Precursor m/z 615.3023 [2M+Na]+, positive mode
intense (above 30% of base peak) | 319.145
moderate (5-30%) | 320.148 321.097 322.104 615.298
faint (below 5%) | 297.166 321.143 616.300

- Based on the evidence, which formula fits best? C15H24N2O2S
- MS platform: Bruker timsTOF Pro 2
- Which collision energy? 20 eV
- Collision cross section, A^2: 248.1
